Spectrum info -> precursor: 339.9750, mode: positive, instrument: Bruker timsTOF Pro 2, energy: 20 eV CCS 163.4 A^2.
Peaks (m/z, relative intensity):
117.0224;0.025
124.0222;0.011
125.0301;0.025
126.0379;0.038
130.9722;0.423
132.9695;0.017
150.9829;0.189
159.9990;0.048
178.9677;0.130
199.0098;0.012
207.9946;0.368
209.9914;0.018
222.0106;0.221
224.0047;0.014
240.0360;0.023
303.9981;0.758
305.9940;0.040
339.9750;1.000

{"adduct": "[M+H]+", "candidate_formulas": "C10H11Cl2N3O2S2 (+2.2 ppm), C8H13Cl2FNO4PS (+3.9 ppm), C9ClF2N9S (+6.9 ppm); 82 CHNOPSFCl formulas within 10 ppm", "formula": "C10H11Cl2N3O2S2", "neutral_losses": "ClH (hydrogen chloride) to 303.9981", "smiles": "CN(Cc1ccc(Cl)s1)S(=O)(=O)c1c(Cl)cnn1C"}
